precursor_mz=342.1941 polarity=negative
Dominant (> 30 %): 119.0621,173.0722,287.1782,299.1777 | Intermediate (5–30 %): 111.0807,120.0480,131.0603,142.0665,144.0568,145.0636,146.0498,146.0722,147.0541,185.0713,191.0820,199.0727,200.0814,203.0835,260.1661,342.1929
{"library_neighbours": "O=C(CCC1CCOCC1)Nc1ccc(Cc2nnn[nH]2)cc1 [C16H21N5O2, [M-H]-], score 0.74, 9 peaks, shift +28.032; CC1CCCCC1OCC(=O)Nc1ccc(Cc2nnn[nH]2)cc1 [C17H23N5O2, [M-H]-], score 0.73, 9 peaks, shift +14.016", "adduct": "[M-H]-", "candidate_formulas": "C18H25N5O2 (+1.6 ppm), C14H30FNO7 (+2.2 ppm), C12H27F2N5O4 (-5.1 ppm), C13H23F2N9 (-9.0 ppm); 29 CHNOPSFCl formulas within 10 ppm", "formula": "C18H25N5O2", "fragments": "260.1661 C16H22NO2-, 144.0568 C8H6N3-, 142.0665 C10H8N-, 111.0807 C7H11O-", "rdbe": "9", "smiles": "CC(OC1CCCCCC1)C(=O)Nc1ccc(Cc2nnn[nH]2)cc1", "instrument": "Bruker timsTOF Pro 2", "collision_energy": "40 eV", "ccs": "199.4"}
